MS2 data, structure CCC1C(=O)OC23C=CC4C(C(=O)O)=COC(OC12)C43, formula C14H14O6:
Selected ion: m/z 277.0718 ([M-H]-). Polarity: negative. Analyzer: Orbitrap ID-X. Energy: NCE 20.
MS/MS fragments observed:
189.0914 100 C12H13O2-
277.0702 27 C14H13O6-
233.0808 21 C13H13O4-
161.0968 12 C11H13O-
187.0758 9 C12H11O2-
171.0812 8 C12H11O-
146.0370 5 C9H6O2-
215.0704 4 C13H11O3-
143.0863 3 C11H11-
44.9978 3 CHO2-
159.0812 2 C11H11O-
